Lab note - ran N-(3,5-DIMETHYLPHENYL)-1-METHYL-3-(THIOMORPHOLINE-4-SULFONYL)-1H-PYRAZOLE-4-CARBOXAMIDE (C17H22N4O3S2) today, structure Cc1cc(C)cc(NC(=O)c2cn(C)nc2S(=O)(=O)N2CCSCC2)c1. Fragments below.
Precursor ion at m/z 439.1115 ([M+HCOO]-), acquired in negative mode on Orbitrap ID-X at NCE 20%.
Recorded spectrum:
m/z  相対強度
393.1060  940
333.1020  1000
246.0372  28
44.9976  740
